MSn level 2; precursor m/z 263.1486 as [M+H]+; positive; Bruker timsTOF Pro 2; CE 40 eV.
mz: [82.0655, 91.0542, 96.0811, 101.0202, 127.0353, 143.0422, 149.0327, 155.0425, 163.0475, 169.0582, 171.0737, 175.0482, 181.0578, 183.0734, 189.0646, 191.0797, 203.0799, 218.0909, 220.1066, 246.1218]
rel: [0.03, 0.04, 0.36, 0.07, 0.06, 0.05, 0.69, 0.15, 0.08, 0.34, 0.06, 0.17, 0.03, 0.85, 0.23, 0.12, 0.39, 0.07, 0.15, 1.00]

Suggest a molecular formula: C11H17F3N4. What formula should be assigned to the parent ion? C11H18F3N4+. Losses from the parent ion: H3N (ammonia) to 246.1218. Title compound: 2-{3-[5-(trifluoromethyl)-1H-pyrazol-3-yl]piperidin-1-yl}ethan-1-amine. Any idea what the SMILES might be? NCCN1CCCC(c2cc(C(F)(F)F)[nH]n2)C1.
